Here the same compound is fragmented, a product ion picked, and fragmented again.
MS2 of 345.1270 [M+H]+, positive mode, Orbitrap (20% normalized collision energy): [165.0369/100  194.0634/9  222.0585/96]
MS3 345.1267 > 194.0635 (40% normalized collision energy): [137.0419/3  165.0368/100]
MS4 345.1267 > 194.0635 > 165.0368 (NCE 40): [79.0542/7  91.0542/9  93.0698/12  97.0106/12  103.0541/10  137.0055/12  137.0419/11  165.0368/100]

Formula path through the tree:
C18H21N2O3S+ -(C8H9NO2)-> C10H12NOS+ -(CH3N)-> C9H9OS+
So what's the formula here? C18H20N2O3S
Top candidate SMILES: COc1cccc(NC(=O)CNC(=O)c2cc3c(s2)CCCC3)c1
